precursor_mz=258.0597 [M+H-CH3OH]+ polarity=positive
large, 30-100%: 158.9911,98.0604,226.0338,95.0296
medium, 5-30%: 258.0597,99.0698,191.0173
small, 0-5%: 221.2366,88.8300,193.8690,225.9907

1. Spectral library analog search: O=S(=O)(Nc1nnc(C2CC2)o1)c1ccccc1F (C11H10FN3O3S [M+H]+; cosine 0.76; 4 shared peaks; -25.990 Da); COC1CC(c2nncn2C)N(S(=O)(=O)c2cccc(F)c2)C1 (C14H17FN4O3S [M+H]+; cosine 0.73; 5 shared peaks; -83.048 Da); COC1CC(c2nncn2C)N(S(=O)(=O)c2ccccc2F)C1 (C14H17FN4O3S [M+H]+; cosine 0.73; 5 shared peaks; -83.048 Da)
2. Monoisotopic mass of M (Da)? 289.0784
3. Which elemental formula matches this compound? C12H16FNO4S
4. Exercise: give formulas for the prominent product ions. 226.0338 C10H9FNO2S+, 158.9911 C6H4FO2S+, 99.0698 C5H9NO+, 98.0604 C5H8NO+, 95.0296 C6H4F+
5. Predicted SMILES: COC1CN(S(=O)(=O)c2ccccc2F)CC1OC
6. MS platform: Bruker timsTOF Pro 2
7. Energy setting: 20 eV
8. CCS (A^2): 144.7
